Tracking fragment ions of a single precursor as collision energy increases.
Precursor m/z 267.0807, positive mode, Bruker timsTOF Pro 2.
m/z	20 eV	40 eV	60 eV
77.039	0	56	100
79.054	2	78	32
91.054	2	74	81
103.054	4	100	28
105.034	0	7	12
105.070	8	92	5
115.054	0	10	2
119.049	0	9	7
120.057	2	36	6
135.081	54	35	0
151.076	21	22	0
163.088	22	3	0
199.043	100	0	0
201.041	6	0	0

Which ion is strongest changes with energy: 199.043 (C9H11O3S+) at the low end, 77.039 (C6H5+) at the high end.
Question: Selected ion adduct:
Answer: [M+H]+
Question: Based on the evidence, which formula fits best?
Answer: C12H14N2O3S
Question: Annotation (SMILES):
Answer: CCc1cc(S(=O)(=O)n2ccnc2)ccc1OC
